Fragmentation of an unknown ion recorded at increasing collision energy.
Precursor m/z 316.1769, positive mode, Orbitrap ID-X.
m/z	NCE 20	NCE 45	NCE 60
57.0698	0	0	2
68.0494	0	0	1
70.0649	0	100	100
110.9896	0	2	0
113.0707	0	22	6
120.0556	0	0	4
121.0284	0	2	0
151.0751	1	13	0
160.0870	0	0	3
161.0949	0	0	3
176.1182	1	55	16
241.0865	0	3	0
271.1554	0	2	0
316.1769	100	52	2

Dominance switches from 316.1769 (C16H22N5O2+) to 70.0649 (C4H8N+) across the collision energy range.
1. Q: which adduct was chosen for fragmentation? [M+H]+
2. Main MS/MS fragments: 176.1182 C10H14N3+; 113.0707 C5H9N2O+; 70.0649 C4H8N+
3. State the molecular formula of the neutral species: C16H21N5O2
4. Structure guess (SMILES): CC(C)(C)c1cn2nc(C(=O)N3CCCC3C(N)=O)ccc2n1
